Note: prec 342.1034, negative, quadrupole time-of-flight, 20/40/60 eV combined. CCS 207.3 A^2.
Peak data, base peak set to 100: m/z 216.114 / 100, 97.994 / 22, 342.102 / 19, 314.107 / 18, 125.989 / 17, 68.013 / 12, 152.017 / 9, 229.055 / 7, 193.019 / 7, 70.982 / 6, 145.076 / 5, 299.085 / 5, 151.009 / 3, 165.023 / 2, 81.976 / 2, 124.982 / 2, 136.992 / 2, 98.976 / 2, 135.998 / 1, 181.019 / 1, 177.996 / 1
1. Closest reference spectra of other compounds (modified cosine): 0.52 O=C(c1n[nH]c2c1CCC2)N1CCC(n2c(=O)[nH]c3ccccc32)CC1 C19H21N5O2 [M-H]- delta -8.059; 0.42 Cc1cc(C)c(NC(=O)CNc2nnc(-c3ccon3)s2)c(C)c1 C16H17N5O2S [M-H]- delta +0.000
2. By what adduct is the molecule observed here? [M-H]-
3. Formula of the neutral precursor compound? C16H17N5O2S
4. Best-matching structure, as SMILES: CCc1ccccc1NC(=O)CN(C)c1nnc(-c2ccon2)s1
5. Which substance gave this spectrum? N-(2-ethylphenyl)-2-{methyl[5-(1,2-oxazol-3-yl)-1,3,4-thiadiazol-2-yl]amino}acetamide
